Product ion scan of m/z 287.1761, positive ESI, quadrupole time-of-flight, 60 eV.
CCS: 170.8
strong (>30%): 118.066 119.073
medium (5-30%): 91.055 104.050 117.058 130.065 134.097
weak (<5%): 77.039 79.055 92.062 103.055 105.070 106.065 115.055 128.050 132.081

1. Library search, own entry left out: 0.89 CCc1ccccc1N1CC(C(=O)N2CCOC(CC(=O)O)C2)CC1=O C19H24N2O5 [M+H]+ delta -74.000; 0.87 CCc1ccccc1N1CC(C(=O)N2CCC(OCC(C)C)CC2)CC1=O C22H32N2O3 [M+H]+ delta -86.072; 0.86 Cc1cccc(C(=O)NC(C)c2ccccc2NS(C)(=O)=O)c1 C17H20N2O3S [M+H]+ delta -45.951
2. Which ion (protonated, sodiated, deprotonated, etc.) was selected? [M+H]+
3. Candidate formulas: C12H25F3N2S (-0.8 ppm), C17H22N2O2 (+2.4 ppm), C15H27O3P (-3.3 ppm), C14H26ClF3 (+4.6 ppm), C11H24F2N2O4 (-5.6 ppm); 16 CHNOPSFCl formulas within 10 ppm
4. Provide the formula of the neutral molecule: C17H22N2O2
5. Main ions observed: 134.097 C9H12N+; 119.073 C8H9N+; 118.066 C8H8N+; 104.050 C7H6N+; 91.055 C7H7+
6. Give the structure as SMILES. CCc1ccccc1N1CC(C(=O)NC2CC2C)CC1=O
7. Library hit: 1-(2-ethylphenyl)-N-(2-methylcyclopropyl)-5-oxopyrrolidine-3-carboxamide
